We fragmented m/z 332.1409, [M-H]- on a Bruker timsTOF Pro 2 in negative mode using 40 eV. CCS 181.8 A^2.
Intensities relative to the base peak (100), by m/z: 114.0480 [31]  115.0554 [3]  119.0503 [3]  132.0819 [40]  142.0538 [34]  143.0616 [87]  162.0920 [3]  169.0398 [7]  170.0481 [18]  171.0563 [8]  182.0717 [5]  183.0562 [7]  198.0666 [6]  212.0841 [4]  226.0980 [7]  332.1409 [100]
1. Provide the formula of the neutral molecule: C20H19N3O2
2. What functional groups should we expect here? amide; benzene ring; morpholine; pyrazole
3. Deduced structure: O=C(c1c[nH]nc1-c1ccccc1)N1CCOC(c2ccccc2)C1
4. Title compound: 2-phenyl-4-(3-phenyl-1H-pyrazole-4-carbonyl)morpholine
